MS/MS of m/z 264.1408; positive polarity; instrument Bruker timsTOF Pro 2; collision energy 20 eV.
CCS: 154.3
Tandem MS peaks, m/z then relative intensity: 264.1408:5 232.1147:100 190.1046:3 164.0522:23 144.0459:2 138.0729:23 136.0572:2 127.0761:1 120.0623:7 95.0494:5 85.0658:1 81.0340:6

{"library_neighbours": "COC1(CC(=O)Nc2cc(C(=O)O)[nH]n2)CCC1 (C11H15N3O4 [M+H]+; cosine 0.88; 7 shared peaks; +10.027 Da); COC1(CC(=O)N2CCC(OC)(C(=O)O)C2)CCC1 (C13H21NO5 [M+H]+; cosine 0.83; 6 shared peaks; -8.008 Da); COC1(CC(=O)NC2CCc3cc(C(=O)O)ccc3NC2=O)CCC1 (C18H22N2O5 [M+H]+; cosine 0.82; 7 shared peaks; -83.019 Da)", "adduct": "[M+H]+", "formula": "C12H19F2NO3", "fragments": "232.1147 C11H16F2NO2+; 190.1046 C9H14F2NO+; 164.0522 C6H8F2NO2+; 138.0729 C5H10F2NO+; 120.0623 C5H8F2N+; 95.0494 C6H7O+; 81.0340 C5H5O+", "groups": "amide; alcohol; methoxy; pyrrolidine", "smiles": "COC1(CC(=O)N2CC(F)(F)CC2CO)CCC1"}
